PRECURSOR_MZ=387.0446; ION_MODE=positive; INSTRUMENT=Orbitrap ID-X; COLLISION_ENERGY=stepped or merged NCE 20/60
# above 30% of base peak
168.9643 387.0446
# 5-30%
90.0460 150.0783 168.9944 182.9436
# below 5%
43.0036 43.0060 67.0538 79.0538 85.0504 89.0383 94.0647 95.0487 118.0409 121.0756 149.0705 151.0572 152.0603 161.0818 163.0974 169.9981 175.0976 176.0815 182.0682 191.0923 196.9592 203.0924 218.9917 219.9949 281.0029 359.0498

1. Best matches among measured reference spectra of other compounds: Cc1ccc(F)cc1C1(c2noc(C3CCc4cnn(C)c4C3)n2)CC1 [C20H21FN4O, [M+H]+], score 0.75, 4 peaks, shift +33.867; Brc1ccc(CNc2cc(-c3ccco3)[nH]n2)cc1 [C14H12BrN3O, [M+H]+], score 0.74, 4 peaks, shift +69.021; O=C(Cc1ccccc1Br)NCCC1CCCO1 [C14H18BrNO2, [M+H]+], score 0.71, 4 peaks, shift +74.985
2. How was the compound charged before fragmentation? [M+H]+
3. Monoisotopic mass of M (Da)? 386.0378
4. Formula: C17H15BrN4O2
5. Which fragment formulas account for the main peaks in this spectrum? 182.9436 C7H4BrO+; 168.9643 C7H6Br+; 90.0460 C7H6+; 79.0538 C6H7+
6. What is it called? 4-[2-(4-bromophenyl)-2-oxoethyl]-5,6,7,8-tetrahydro[1,2,4]triazolo[5,1-b]quinazolin-9(4H)-one
7. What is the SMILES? O=C(Cn1c2c(c(=O)n3ncnc13)CCCC2)c1ccc(Br)cc1
